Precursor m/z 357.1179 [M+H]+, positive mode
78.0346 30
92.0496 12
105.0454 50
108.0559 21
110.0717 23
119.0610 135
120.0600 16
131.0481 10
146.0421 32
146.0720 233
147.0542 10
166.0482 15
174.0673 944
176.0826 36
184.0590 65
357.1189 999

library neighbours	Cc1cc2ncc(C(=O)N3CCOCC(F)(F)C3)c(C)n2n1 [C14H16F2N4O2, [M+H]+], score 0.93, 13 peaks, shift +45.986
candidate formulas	C15H15F3N4O3 (+2.8 ppm), C15H21N2O6P (-8.7 ppm), C12H17ClF4N6 (-9.3 ppm); 102 CHNOPSFCl formulas within 10 ppm
formula	C15H15F3N4O3
fragments	184.0590 C6H9F3NO2+
groups	carboxylic acid; amide; pyrrolidine; pyrazole; pyrimidine; trifluoromethyl
smiles	Cc1cc2ncc(C(=O)N3CCC(C(=O)O)(C(F)(F)F)C3)c(C)n2n1
name	1-{2,7-dimethylpyrazolo[1,5-a]pyrimidine-6-carbonyl}-3-(trifluoromethyl)pyrrolidine-3-carboxylic acid
instrument	Bruker timsTOF Pro 2
collision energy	20/40/60 eV combined
ccs	178.2
